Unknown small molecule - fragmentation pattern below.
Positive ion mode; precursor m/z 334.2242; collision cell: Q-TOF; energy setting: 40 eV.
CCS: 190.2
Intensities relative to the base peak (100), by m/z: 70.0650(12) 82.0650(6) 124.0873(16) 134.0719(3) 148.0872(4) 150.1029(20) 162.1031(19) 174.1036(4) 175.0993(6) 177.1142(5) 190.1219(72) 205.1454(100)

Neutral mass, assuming [M+H]+: 334.2242 - 1.0073 = 333.2169 Da.
Neutral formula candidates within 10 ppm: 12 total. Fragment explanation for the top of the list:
C17H27N5O2 +1.3 ppm, 100%
C14H28FN5O3 -2.1 ppm, 64%
C15H32N3O3P -3.6 ppm, 56%
C16H32ClN3O2 -4.1 ppm, 50%
C16H31NO6 +5.4 ppm, 50%
Top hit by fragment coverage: C17H27N5O2 [+1.3 ppm, RDBE 7]
Fragments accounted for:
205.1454 C11H17N4+, loss of C6H11NO2
175.0993 C9H11N4+, loss of C8H17NO2
162.1031 C9H12N3+, loss of C8H16N2O2
150.1029 C8H12N3+, loss of C9H16N2O2
124.0873 C6H10N3+, loss of C11H18N2O2
82.0650 C5H8N+, loss of C12H20N4O2
70.0650 C4H8N+, loss of C13H20N4O2
Proposed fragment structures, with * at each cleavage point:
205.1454 *CN1CCN(c2cc(C3CC3)n[nH]2)CC1
124.0873 *N(*)c1cc(C2CC2)n[nH]1
Formula C17H27N5O2 - structure CC1CN(C(=O)CN2CCN(c3cc(C4CC4)n[nH]3)CC2)CCO1.
Record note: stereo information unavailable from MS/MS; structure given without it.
